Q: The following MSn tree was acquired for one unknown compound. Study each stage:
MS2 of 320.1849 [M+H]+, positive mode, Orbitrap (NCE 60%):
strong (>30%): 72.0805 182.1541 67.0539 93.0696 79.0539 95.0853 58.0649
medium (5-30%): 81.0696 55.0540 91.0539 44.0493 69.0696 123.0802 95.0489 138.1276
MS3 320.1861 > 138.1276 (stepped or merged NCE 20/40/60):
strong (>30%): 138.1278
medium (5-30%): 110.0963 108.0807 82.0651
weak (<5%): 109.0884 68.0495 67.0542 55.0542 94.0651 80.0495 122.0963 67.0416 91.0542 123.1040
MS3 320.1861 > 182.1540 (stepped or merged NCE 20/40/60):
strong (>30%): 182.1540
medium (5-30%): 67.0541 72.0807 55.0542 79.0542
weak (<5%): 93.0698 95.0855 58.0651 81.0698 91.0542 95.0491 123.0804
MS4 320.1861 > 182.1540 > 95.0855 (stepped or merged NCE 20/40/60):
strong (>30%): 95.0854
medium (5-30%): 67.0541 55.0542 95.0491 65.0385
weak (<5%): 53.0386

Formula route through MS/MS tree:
C18H26NO4+ -(C9H10O4)-> C9H16N+
C18H26NO4+ -(C7H6O3)-> C11H20NO+ -(C4H9NO)-> C7H11+
Molecular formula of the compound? C18H25NO4. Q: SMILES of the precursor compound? C1CC2(CCCN(CCOc3ccccc3C(=O)O)C2)CCO1.
